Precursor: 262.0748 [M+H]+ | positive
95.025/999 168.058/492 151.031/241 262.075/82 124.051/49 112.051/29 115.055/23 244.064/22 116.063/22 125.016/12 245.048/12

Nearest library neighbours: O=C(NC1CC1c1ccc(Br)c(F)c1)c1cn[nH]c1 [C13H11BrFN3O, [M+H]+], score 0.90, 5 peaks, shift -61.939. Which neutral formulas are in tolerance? C10H13ClFN3O2 (-1.9 ppm), C13H12ClN3O (+2.4 ppm), C12H12N3O2P (+3.1 ppm), C9H18Cl2FNO2 (-9.0 ppm); 26 CHNOPSFCl formulas within 10 ppm. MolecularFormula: C13H12ClN3O. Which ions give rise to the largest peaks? 168.058 C9H11ClN+, 151.031 C9H8Cl+, 124.051 C5H6N3O+, 95.025 C4H3N2O+. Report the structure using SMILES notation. O=C(NC1CC1c1cccc(Cl)c1)c1cc[nH]n1. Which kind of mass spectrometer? Bruker timsTOF Pro 2. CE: 20 eV. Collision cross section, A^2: 162.7.
